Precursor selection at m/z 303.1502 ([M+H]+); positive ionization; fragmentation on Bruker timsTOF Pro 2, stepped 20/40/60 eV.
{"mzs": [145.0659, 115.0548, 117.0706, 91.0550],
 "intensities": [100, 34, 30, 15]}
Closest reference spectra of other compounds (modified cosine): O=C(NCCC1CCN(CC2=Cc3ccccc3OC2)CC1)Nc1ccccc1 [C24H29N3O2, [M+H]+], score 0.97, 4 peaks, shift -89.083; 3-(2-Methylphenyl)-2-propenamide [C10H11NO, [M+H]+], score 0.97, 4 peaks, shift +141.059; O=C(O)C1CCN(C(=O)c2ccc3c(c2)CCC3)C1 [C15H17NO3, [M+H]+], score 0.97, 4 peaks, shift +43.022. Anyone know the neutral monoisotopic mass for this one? 302.1419. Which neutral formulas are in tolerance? C20H18N2O (+3.3 ppm), C10H16F2N8O (+4.7 ppm), C17H22N2OS (-7.8 ppm); 32 CHNOPSFCl formulas within 10 ppm. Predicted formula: C20H18N2O. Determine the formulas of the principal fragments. 145.0659 C10H9O+, 117.0706 C9H9+, 115.0548 C9H7+, 91.0550 C7H7+. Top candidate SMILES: C1CC1(NC(=O)c1ccc2c(c1)CCC2)c1cccc(C#N)c1.
